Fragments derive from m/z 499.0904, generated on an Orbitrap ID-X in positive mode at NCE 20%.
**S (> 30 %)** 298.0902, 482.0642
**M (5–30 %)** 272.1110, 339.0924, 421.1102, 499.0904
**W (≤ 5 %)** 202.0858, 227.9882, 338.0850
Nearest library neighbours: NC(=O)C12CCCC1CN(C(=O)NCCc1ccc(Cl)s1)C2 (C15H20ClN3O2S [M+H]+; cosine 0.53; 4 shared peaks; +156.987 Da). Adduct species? [M+H]+. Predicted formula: C25H23ClN2O3S2. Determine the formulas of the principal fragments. 482.0642 C25H21ClNO3S2+; 298.0902 C17H16NO2S+; 272.1110 C16H18NOS+. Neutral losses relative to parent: H3N (ammonia) to 482.0642. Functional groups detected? lactam; aniline nitrogen; thioether; benzene ring; morpholine; thiophene; aryl chloride. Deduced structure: c1(N2CCOCC2)ccc(C2(c3ccsc3)CC(O)=C(Sc3ccccc3Cl)C(=O)N2)cc1. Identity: GNE-140.
